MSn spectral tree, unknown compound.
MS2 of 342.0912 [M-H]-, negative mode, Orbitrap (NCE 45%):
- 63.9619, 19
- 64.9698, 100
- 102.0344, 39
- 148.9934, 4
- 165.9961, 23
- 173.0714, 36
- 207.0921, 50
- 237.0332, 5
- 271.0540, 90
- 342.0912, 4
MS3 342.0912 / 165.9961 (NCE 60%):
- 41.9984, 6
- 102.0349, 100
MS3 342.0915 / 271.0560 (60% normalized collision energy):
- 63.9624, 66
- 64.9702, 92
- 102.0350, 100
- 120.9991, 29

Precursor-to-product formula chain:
C17H16N3O3S-, minus C10H12N2O gives C7H4NO2S-
- Formula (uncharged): C17H17N3O3S
- Best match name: N-benzyl-3-(5-ethyl-1,3,4-oxadiazol-2-yl)benzene-1-sulfonamide
- Structure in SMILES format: CCc1nnc(-c2cccc(S(=O)(=O)NCc3ccccc3)c2)o1
